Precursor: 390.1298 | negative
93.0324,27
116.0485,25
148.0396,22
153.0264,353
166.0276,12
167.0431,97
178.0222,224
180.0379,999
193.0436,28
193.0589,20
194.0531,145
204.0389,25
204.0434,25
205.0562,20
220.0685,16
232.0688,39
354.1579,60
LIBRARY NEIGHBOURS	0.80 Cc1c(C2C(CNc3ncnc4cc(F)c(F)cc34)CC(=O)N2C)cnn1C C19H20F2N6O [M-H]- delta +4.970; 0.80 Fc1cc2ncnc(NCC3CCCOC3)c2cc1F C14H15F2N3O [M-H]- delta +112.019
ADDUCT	[M+Cl]-
NEUTRAL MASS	355.1609
FORMULA	C19H19F2N5
PRECURSOR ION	C19H19ClF2N5-
SMILES	CN1CCC(CNc2ncnc3cc(F)c(F)cc23)C1c1cccnc1
NAME	6,7-difluoro-N-{[(2R,3S)-1-methyl-2-(pyridin-3-yl)pyrrolidin-3-yl]methyl}quinazolin-4-amine
INSTRUMENT	Bruker timsTOF Pro 2
COLLISION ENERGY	60 eV
CCS	267.6
